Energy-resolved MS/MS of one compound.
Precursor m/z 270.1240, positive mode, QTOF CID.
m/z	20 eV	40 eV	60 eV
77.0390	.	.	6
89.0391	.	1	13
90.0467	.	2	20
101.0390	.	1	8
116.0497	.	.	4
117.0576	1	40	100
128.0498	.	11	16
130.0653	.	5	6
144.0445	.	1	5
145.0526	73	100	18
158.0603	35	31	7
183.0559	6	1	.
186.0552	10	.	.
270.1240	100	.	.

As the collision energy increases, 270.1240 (C15H16N3O2+) gives way to 117.0576 (C8H7N+) as the dominant ion.
ADDUCT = [M+H]+
FRAGMENTS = 158.0603 C10H8NO+, 145.0526 C9H7NO+, 128.0498 C9H6N+, 117.0576 C8H7N+
FORMULA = C15H15N3O2
SMILES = c1(C(C)C)nnc(COc2cccc3cccnc23)o1
